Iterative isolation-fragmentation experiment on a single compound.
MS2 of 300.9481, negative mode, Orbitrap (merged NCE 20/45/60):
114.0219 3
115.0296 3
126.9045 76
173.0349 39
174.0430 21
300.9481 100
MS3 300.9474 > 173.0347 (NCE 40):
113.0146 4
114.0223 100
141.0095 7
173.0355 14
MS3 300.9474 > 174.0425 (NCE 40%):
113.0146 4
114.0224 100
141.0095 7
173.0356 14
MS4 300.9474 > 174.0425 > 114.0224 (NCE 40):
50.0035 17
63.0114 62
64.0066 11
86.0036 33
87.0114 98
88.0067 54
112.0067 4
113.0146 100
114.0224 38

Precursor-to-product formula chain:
C9H6IN2O2- -(HI)-> C9H5N2O2-
C9H6IN2O2- -(I)-> C9H6N2O2- -(C2H4O2)-> C7H2N2-
Adduct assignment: [M-H]-
Which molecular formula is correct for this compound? C9H7IN2O2
Can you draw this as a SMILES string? COC(=O)c1ccc2n[nH]c(I)c2c1
